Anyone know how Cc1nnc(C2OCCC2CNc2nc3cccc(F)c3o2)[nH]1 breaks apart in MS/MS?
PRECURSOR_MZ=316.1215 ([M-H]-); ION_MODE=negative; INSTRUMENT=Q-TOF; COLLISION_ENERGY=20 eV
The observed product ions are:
dominant (> 30 %): 151.0315 [C7H4FN2O-], 316.1215 [C15H15FN5O2-]
intermediate (5–30 %): 122.0729 [C6H8N3-], 152.0835 [C7H10N3O-]
Ion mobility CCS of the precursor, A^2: 175.7
